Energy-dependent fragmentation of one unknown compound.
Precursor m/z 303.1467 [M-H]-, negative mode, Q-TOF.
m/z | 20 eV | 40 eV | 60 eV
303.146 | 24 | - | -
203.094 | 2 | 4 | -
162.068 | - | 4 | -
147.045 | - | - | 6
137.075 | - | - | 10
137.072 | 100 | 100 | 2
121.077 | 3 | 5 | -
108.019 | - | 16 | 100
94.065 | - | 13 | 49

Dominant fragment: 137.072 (C7H9N2O-) at low energy, 108.019 (C4H2N3O-) at high energy.
{"fragments": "137.072 C7H9N2O-, 108.019 C4H2N3O-, 94.065 C6H8N-", "formula": "C15H20N4O3", "smiles": "CCCC(C(=O)O)n1ccc(NC(=O)c2ccc(C)n2C)n1"}
